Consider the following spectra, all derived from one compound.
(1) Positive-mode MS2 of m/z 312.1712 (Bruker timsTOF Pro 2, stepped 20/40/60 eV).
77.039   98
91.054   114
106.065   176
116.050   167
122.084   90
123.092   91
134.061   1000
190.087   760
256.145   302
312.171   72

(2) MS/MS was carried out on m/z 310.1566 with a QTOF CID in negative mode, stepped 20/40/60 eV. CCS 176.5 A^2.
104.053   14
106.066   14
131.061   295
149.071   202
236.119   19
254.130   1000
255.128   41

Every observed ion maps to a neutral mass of 311.1639 from 312.1712 as [M+H]+; 311.1639 from 310.1566 as [M-H]-.
What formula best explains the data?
C18H21N3O2
Which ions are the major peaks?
from the [M+H]+ precursor, 256.145 C15H18N3O+; 190.087 C11H12NO2+; 134.061 C8H8NO+; 116.050 C8H6N+; 106.065 C7H8N+
Structural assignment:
CCC(=O)N(C)c1ccccc1C(=O)NCc1ccncc1C
